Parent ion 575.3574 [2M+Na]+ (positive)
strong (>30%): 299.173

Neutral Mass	276.1838
Formula	C16H24N2O2
Precursor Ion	C32H48N4NaO4+
Instrument	Bruker timsTOF Pro 2
Collision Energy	stepped 20/40/60 eV
Ccs	237.9
